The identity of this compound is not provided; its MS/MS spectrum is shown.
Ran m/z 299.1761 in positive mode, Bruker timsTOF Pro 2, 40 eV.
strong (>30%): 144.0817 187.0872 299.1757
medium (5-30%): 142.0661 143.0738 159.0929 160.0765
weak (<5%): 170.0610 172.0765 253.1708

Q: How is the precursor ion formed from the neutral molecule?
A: [M+H]+
Q: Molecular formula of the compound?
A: C18H22N2O2
Q: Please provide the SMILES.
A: Cc1cc(C(=O)NC2CCCC2(C)CO)c2ccccc2n1
